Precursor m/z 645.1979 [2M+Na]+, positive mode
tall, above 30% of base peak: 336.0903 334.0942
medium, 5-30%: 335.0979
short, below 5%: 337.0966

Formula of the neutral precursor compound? C14H18ClN3O3
Which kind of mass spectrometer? Bruker timsTOF Pro 2
Energy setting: 20/40/60 eV combined
CCS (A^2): 235.3
